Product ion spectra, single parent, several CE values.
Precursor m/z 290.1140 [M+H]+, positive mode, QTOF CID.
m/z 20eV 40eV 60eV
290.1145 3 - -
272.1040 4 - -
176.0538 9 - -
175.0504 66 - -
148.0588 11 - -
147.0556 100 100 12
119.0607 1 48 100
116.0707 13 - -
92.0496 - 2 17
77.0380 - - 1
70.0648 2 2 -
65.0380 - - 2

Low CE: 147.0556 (C8H7N2O+) most intense. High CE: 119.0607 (C7H7N2+) most intense.
Question: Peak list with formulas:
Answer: 175.0504 C9H7N2O2+, 147.0556 C8H7N2O+, 119.0607 C7H7N2+, 116.0707 C5H10NO2+, 92.0496 C6H6N+
Question: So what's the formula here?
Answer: C14H15N3O4
Question: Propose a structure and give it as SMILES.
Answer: O=C(O)CN(C(=O)Cn1c(=O)[nH]c2ccccc21)C1CC1
